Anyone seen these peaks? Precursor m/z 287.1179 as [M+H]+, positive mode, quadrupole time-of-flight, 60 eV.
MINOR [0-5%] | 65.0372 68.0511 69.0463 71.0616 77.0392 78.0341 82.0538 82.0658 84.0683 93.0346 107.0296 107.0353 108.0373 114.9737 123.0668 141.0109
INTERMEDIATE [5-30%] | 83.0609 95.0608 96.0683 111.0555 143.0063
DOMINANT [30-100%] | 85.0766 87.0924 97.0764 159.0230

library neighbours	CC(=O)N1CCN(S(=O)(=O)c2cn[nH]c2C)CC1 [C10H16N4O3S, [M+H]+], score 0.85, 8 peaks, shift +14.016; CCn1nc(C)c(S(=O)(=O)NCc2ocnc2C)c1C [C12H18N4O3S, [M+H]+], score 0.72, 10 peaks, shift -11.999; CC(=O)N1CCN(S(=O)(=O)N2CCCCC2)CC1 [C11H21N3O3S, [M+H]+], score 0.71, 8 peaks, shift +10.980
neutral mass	286.1100
formula	C11H18N4O3S
fragments	143.0063 C5H5NO2S+, 111.0555 C5H7N2O+, 97.0764 C5H9N2+, 96.0683 C5H8N2+, 95.0608 C5H7N2+, 87.0924 C4H11N2+, 85.0766 C4H9N2+, 83.0609 C4H7N2+
groups	amide; sulfonamide; piperazine; pyrazole
name	1-{4-[(3,5-dimethyl-1H-pyrazol-4-yl)sulfonyl]piperazin-1-yl}ethan-1-one
smiles	O=S(=O)(c1c(C)n[nH]c1C)N1CCN(C(C)=O)CC1
